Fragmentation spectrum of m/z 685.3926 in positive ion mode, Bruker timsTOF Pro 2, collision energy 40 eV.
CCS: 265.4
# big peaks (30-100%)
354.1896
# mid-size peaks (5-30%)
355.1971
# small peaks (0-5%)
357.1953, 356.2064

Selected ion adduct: [2M+Na]+. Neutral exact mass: 331.2008. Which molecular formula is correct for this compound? C17H25N5O2. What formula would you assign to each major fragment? 354.1896 C17H25N5NaO2+.
